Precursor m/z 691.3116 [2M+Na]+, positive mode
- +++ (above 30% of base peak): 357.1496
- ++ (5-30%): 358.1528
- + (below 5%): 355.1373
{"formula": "C17H20F2N4O", "fragments": "357.1496 C17H20F2N4NaO+", "instrument": "Bruker timsTOF Pro 2", "collision_energy": "20 eV", "ccs": "250.2"}
